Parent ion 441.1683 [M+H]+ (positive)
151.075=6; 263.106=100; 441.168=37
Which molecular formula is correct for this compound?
C23H25ClN4O3
Fragment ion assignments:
263.106 C13H16ClN4+
Substructures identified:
amide, methoxy, benzene ring, piperazine, imidazole, aryl chloride
Structure, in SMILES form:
COc1ccc(CC(=O)N2CCN(c3nccn3-c3cccc(Cl)c3)CC2)cc1OC
Which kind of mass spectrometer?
Orbitrap ID-X
Energy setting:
NCE 30
